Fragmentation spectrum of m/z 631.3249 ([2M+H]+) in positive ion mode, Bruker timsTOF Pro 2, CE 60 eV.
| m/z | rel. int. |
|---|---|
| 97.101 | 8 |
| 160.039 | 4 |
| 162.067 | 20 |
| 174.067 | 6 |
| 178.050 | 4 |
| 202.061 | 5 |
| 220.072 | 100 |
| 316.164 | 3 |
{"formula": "C17H21N3O3", "precursor_ion": "C34H43N6O6+", "fragments": "220.072 C10H10N3O3+, 202.061 C10H8N3O2+, 174.067 C9H8N3O+, 162.067 C8H8N3O+, 160.039 C9H6NO2+, 97.101 C7H13+", "smiles": "CC1CCCC(OCC(=O)Nc2cccc(-c3nnco3)c2)C1"}
